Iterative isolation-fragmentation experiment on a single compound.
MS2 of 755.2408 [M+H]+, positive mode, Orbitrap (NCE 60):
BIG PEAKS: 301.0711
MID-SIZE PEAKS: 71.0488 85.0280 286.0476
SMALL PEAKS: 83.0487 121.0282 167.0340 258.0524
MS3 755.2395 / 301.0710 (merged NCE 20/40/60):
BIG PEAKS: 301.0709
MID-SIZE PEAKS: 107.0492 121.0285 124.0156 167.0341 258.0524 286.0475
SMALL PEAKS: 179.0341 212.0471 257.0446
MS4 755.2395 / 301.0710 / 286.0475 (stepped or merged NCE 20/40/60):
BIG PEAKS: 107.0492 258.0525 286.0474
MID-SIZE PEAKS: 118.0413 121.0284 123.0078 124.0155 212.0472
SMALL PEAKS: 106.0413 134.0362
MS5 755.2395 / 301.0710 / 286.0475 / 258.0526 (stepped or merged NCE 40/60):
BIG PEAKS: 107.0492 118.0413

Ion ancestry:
C34H43O19+, minus C18H30O13 gives C16H13O6+, minus CH3 gives C15H10O6+, minus CO gives C14H10O5+
formula: C34H42O19
np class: Shikimates and Phenylpropanoids; Flavonoids
smiles: COc1cc(O)c2c(=O)c(OC3OC(COC4OC(C)C(O)C(O)C4O)C(O)C(O)C3OC3OC(C)C(O)C(O)C3O)c(-c3ccc(O)cc3)oc2c1
name: Oxytroflavoside G
